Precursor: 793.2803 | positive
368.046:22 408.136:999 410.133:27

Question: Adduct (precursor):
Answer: [2M+Na]+
Question: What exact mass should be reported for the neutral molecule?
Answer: 385.1460
Question: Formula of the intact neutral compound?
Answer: C20H23N3O3S
Question: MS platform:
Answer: Bruker timsTOF Pro 2
Question: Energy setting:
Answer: 40 eV
Question: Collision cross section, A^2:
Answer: 261.8
